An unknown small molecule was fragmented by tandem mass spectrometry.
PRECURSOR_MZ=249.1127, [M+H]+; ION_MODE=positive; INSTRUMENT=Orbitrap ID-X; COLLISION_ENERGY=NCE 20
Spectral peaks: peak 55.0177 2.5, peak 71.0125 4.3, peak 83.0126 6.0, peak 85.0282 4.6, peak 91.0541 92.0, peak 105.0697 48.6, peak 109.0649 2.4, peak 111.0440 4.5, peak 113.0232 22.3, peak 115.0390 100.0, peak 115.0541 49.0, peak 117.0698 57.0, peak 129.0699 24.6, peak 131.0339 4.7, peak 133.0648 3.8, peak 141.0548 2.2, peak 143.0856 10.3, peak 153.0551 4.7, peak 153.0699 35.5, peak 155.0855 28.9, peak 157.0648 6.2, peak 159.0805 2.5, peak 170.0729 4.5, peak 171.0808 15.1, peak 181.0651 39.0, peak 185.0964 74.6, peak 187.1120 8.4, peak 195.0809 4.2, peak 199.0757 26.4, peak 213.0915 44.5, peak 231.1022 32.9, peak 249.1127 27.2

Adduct [M+H]+ -> M = 249.1127 - 1.0073 = 248.1054 Da
Only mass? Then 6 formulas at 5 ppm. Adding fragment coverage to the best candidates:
C7H16N6O2S -0.5 ppm, 38%
C14H16O4 +2.3 ppm, 80%
C11H17FO5 -2.3 ppm, 24%
C15H12N4 -3.1 ppm, 45%
C12H18F2OS +3.1 ppm, 41%
Note: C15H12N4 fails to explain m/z 115.0390, but C14H16O4 accounts for it as C5H7O3+.
Given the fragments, C14H16O4 is the most plausible formula (+2.3 ppm; RDBE 7).
My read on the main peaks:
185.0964 C13H13O+, loss of CH4O3
117.0698 C9H9+, loss of C5H8O4
115.0541 C9H7+, loss of C5H10O4
115.0390 C5H7O3+, loss of C9H10O
91.0541 C7H7+, loss of C7H10O4; benzyl/tropylium
The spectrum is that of (+)-Dihydrokawain-5-ol, C14H16O4, SMILES COC1=CC(=O)OC(CCc2ccccc2)C1O.
Assigned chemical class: Phenylpropanoids and polyketides / Kavalactones
Reported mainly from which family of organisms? Piperaceae
